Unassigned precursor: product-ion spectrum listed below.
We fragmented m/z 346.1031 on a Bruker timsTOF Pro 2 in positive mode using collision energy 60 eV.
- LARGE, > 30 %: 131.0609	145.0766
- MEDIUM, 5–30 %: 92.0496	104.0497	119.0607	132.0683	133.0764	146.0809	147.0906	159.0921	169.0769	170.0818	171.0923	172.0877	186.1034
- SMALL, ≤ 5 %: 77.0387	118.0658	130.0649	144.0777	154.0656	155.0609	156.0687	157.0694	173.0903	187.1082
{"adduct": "[M+H]+", "formula": "C17H16FN3O2S", "smiles": "Cc1cc(C)n(-c2ccccc2NS(=O)(=O)c2ccccc2F)n1", "name": "N-[2-(3,5-dimethyl-1H-pyrazol-1-yl)phenyl]-2-fluorobenzene-1-sulfonamide"}
